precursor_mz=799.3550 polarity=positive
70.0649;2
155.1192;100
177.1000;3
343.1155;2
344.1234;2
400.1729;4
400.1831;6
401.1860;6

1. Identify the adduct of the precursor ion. [2M+H]+
2. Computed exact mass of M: 399.1729
3. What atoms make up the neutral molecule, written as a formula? C20H25N5O2S
4. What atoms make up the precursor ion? C40H51N10O4S2+
5. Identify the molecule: N2-cyclopropyl-N1-[5-(2-phenylpropan-2-yl)-1,3,4-thiadiazol-2-yl]pyrrolidine-1,2-dicarboxamide
6. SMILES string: CC(C)(c1ccccc1)c1nnc(NC(=O)N2CCCC2C(=O)NC2CC2)s1
7. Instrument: Bruker timsTOF Pro 2
8. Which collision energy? 40 eV
9. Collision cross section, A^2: 275.5
